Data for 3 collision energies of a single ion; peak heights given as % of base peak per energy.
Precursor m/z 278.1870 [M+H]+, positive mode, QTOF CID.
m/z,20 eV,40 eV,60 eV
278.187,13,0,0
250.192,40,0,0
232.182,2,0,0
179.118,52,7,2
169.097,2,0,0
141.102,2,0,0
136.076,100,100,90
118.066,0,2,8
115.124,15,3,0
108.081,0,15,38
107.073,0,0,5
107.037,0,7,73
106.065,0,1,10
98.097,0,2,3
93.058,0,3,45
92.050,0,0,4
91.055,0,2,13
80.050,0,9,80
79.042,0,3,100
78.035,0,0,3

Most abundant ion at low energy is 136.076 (C8H10NO+); at high energy it is 79.042 (C5H5N+).
Neutral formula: C15H23N3O2
What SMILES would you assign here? CCCc1[nH]ccc1C(=O)N1CCNC(=O)C1C(C)C
